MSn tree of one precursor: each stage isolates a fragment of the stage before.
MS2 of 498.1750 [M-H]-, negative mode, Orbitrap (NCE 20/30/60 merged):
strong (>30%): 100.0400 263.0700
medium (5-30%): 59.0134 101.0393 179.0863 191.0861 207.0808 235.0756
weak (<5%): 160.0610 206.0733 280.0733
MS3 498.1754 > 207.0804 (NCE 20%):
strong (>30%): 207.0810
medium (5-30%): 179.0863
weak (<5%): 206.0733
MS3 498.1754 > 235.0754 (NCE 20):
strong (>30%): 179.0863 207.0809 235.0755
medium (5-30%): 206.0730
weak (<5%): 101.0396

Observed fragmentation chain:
C26H28NO9- -(C11H17NO8)-> C15H11O-
C26H28NO9- -(C10H17NO7)-> C16H11O2-
formula	C26H29NO9
smiles	COCC1OC(OC2OC(=O)C(C(O)c3ccccc3)=C2c2ccccc2)C(NC(C)=O)C(O)C1O
